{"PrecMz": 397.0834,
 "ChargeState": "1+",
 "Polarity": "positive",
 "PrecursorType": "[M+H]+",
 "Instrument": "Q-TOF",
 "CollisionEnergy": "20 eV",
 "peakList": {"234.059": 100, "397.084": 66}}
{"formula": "C18H15F3N2O3S", "smiles": "C(F)(F)(F)c1ccc(=O)n(Cc2csc(-c3ccc(OC)cc3OC)n2)c1", "name": "1-{[2-(2,4-dimethoxyphenyl)-1,3-thiazol-4-yl]methyl}-5-(trifluoromethyl)-1,2-dihydropyridin-2-one"}
